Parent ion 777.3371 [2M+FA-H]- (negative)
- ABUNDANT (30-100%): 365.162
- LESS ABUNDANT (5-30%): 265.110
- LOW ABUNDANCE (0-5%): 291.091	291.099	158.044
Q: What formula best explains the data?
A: C20H22N4O3
Q: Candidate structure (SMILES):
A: CC(C)(C)OC(=O)NCc1ccc(C(=O)Nc2cccc3cn[nH]c23)cc1
Q: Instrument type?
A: Bruker timsTOF Pro 2
Q: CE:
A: 20/40/60 eV combined
Q: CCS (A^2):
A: 275.5
